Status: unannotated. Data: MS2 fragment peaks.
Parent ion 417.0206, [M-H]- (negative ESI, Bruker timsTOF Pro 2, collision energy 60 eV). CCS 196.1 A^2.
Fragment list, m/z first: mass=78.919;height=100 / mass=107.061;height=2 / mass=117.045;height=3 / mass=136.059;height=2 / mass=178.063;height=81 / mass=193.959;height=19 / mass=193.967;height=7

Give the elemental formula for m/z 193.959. C8H5BrN-
Key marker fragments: 78.919 = bromide
Top-ranked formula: C17H15BrN4O4
Predicted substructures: amide, benzene ring, aryl bromide
Q: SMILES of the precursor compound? NC(=O)c1cc(NC(=O)CNC(=O)c2cccc(Br)c2)cc(C(N)=O)c1
